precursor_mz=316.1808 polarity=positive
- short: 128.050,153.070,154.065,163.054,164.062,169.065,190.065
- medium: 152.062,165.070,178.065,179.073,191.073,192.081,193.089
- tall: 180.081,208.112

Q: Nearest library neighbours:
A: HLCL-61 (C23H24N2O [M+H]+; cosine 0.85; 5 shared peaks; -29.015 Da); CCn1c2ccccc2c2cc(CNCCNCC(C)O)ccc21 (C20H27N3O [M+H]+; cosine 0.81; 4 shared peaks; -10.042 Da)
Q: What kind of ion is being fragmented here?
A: [M+H]+
Q: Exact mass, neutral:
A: 315.1735
Q: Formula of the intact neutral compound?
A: C21H21N3
Q: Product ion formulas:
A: 208.112 C15H14N+, 193.089 C14H11N+, 180.081 C13H10N+
Q: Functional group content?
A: secondary amine; benzene ring; pyridine; indole
Q: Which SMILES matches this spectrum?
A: CCn1c2ccccc2c2cc(CNCc3ccccn3)ccc21
Q: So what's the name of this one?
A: cmp-5
Q: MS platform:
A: Orbitrap ID-X, MSn scans merged into one pseudo-MS2
Q: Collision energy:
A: merged NCE 20/30/40/60
